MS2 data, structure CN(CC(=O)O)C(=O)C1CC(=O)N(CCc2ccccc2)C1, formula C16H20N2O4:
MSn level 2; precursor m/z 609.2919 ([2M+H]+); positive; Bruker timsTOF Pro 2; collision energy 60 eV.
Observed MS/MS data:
188.1054	264	C12H14NO+
172.0622	202	C7H10NO4+
171.0559	214
160.1124	217	C11H14N+
134.0970	999	C9H12N+
105.0696	477	C8H9+
